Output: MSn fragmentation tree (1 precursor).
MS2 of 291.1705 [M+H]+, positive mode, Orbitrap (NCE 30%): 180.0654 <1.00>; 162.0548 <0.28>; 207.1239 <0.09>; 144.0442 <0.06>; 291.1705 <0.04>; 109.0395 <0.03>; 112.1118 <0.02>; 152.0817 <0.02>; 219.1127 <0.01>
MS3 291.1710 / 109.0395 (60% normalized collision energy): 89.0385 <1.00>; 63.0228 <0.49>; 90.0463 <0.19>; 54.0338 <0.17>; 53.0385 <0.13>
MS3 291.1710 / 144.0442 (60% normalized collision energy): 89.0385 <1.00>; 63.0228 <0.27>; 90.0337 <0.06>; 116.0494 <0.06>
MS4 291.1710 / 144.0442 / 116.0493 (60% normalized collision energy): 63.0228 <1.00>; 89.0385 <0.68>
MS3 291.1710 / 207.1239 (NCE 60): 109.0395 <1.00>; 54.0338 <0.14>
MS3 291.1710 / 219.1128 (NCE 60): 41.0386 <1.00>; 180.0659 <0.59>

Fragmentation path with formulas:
C16H23N2O3+, minus C11H18O2 gives C5H5N2O+
C16H23N2O3+, minus C7H17NO2 gives C9H6NO+, minus CO gives C8H6N+
C16H23N2O3+, minus C4H8O gives C12H15N2O2+
Molecular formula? C16H22N2O3. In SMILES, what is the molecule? CC1CN(C(=O)c2cccn(C3CC3)c2=O)C(C)C(C)O1. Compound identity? 1-cyclopropyl-3-(2,3,6-trimethylmorpholine-4-carbonyl)-1,2-dihydropyridin-2-one.
